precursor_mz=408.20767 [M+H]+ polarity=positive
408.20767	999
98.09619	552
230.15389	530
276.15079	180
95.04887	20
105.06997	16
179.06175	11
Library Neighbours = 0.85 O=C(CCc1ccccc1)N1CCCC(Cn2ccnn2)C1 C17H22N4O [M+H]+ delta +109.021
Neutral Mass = 407.2009
Formula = C24H26FN3O2
Rdbe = 13
Groups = amide, benzene ring, piperidine, pyrimidine, aryl fluoride
Smiles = O=C(Cc1cccc(C)c1)N1CCC(Cn2c(C)nc3cc(F)ccc3c2=O)CC1
Instrument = Orbitrap ID-X
Collision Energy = 20% (normalized)
